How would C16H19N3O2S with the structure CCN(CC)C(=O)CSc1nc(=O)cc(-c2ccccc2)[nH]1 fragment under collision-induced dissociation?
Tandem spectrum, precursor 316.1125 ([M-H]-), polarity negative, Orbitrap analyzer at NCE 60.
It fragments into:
Abundant, >30% | 169.040,215.027,171.055,57.975
Less abundant, 5-30% | 72.975,41.998,216.035,101.039
